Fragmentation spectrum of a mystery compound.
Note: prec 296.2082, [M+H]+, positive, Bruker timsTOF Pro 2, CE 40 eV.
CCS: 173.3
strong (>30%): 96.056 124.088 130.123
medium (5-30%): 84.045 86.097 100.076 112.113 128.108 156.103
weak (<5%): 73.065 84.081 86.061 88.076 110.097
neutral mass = 295.2008
precursor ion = C14H26N5O2+
formula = C14H25N5O2
rdbe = 5
groups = urea
smiles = CCC1CN(C(=O)NCc2nn(CC)nc2C)CCCO1
